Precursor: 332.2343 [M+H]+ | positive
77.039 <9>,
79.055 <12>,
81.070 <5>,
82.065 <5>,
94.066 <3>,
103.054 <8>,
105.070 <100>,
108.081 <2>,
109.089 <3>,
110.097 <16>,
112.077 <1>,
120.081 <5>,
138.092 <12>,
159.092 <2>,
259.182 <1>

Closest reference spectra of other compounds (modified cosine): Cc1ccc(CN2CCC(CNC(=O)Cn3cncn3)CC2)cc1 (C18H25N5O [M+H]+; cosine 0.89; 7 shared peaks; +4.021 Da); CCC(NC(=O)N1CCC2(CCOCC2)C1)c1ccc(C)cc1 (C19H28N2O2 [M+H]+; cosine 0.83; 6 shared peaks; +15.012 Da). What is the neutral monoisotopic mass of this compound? 331.2260. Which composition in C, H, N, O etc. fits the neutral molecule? C19H29N3O2. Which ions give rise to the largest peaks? 110.097 C7H12N+, 105.070 C8H9+, 79.055 C6H7+. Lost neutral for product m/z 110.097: C12H18N2O2. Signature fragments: 77.039 = phenyl. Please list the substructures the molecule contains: amide, tertiary amine, benzene ring, piperidine. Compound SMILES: Cc1ccc(CNC(=O)C2CCN(C(C)C(=O)N(C)C)CC2)cc1. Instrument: Bruker timsTOF Pro 2. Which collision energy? 60 eV. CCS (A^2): 188.4.
